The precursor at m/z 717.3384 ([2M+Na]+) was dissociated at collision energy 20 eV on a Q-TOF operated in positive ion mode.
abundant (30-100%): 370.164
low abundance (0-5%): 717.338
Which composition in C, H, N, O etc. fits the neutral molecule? C20H21N5O.
